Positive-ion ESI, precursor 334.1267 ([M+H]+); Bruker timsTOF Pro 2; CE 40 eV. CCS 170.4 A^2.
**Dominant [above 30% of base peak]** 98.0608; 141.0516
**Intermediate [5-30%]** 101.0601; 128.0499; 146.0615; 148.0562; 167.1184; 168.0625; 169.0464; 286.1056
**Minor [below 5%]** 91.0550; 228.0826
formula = C15H18F3NO4
smiles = O=C(NC(CO)c1ccccc1C(F)(F)F)C1(O)CCOCC1
